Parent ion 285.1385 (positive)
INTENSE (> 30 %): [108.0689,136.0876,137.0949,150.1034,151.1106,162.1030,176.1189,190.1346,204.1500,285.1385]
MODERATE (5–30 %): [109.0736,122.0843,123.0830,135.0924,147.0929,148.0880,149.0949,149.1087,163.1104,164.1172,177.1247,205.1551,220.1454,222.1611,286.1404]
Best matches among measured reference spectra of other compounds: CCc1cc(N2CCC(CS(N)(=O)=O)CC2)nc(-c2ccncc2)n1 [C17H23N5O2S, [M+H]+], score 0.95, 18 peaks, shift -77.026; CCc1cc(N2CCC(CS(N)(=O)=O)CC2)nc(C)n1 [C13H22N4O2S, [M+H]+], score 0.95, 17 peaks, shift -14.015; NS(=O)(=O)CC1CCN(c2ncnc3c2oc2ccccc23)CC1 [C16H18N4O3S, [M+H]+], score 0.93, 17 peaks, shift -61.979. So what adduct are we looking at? [M+H]+. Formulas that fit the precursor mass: C12H20N4O2S (+1.9 ppm), C7H15F3N8O (-3.1 ppm), C11H22ClFN2O3 (+3.3 ppm), C14H18F2N2O2 (-8.5 ppm), C12H17FN4O3 (+9.7 ppm); 23 CHNOPSFCl formulas within 10 ppm. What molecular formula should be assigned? C12H20N4O2S. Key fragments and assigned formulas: 204.1500 C12H18N3+, 176.1189 C10H14N3+, 150.1034 C8H12N3+, 136.0876 C7H10N3+, 108.0689 C6H8N2+. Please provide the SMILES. Cc1cc(N2CCC(CS(N)(=O)=O)CC2)nc(C)n1. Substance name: [1-(2,6-dimethylpyrimidin-4-yl)piperidin-4-yl]methanesulfonamide. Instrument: Bruker timsTOF Pro 2. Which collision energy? 40 eV. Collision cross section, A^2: 168.8.
